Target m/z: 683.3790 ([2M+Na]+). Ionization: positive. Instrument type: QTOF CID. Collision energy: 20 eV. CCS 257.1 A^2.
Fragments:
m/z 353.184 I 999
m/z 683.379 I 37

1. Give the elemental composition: C19H26N2O3
2. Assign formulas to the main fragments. 353.184 C19H26N2NaO3+
